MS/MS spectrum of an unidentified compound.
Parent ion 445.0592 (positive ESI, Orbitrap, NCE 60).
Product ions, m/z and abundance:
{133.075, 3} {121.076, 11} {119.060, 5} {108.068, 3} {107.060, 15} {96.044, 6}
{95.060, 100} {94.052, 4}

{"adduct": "[M+H]+", "formula": "C17H15F3N4O3S2", "smiles": "O=S(=O)(c1ccc(-c2cc(C(F)(F)F)on2)s1)N1CCN(c2ccccn2)CC1", "name": "1-(PYRIDIN-2-YL)-4-({5-[5-(TRIFLUOROMETHYL)-1,2-OXAZOL-3-YL]THIOPHEN-2-YL}SULFONYL)PIPERAZINE"}
